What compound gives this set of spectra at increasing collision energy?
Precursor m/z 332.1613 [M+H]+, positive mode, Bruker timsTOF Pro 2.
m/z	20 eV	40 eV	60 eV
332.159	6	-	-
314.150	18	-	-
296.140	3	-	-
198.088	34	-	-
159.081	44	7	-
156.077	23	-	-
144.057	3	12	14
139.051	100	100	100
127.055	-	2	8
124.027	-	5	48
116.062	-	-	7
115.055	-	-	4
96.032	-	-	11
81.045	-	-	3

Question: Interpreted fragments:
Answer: 314.150 C17H20N3O3+, 198.088 C8H12N3O3+, 159.081 C11H11O+, 156.077 C6H10N3O2+, 144.057 C8H6N3+, 139.051 C6H7N2O2+, 124.027 C5H4N2O2+, 96.032 C4H4N2O+
Question: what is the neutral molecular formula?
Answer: C17H21N3O4
Question: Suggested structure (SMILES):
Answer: COc1cccc(C2CC(O)CN2C(=O)c2cc(OC)n(C)n2)c1
